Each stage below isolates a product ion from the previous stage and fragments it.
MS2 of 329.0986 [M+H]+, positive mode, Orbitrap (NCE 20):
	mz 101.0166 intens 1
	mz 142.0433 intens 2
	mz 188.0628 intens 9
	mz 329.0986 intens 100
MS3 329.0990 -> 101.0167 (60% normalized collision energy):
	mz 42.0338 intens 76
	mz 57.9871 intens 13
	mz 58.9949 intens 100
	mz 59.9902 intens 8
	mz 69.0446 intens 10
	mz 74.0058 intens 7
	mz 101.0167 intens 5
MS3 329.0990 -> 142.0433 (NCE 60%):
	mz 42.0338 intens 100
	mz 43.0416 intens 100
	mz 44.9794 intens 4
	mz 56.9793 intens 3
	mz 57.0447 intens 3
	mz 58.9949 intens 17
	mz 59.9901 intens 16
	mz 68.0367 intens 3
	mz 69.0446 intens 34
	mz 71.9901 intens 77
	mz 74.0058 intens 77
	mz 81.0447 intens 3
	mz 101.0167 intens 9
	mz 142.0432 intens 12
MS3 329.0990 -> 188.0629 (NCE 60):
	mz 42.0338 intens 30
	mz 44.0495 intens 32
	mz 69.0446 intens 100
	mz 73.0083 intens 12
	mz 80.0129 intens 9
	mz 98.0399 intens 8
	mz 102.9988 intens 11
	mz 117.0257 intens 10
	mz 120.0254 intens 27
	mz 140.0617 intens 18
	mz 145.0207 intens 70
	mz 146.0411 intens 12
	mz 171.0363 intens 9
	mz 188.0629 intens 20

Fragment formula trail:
C12H15F2N6OS+ -(C9H10F2N4O)-> C3H5N2S+
C12H15F2N6OS+ -(C7H7F2N3O)-> C5H8N3S+
C12H15F2N6OS+ -(C5H7N3S)-> C7H8F2N3O+
Molecular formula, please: C12H14F2N6OS. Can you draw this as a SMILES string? Cc1nsc(N2CCN(c3nc(C(F)F)cc(=O)[nH]3)CC2)n1. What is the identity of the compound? 6-(difluoromethyl)-2-[4-(3-methyl-1,2,4-thiadiazol-5-yl)piperazin-1-yl]-3,4-dihydropyrimidin-4-one.
